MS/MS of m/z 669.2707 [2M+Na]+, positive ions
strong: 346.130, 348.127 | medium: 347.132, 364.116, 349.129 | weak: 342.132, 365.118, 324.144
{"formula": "C16H22ClN3O2", "instrument": "Bruker timsTOF Pro 2", "collision_energy": "20 eV", "ccs": "252.4"}
